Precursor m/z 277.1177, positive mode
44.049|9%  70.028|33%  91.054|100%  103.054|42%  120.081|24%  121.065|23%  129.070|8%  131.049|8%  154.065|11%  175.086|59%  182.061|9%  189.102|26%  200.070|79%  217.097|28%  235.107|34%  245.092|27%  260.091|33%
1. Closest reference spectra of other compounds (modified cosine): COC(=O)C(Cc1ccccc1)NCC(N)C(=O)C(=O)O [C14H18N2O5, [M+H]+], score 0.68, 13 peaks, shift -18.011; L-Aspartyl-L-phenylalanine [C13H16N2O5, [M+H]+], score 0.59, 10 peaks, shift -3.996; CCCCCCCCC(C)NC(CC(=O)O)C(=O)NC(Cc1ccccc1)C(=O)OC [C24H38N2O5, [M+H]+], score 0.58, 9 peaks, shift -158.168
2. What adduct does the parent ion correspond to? [M+H-H2O]+
3. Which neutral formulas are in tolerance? C17H23ClS (+0.3 ppm), C14H18N2O5 (-2.0 ppm), C15H19FN2OS (+2.6 ppm), C14H24ClFOS (-3.6 ppm); 14 CHNOPSFCl formulas within 5 ppm
4. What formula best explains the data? C14H18N2O5
5. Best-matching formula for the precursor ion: C14H17N2O4+
6. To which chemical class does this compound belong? Carboxylic acids and derivatives / Amino acids, peptides, and analogues
7. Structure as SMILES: COC(=O)C(Cc1ccccc1)NC(=O)C(N)CC(=O)O
8. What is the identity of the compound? aspartame
9. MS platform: Orbitrap ID-X
10. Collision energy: stepped or merged NCE 15/20/60
